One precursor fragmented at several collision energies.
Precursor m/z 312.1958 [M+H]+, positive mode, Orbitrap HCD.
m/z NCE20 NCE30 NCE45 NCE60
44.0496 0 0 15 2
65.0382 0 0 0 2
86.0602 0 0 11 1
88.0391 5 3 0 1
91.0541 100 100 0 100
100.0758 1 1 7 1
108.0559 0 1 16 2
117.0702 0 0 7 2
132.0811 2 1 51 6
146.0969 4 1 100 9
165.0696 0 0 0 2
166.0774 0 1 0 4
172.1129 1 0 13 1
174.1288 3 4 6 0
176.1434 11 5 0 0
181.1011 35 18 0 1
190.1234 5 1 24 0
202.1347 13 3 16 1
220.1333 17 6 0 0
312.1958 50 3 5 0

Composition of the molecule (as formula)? C20H25NO2
Common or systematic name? N,N-dibenzylleucine
Compound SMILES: CC(C)CC(C(=O)O)N(Cc1ccccc1)Cc1ccccc1
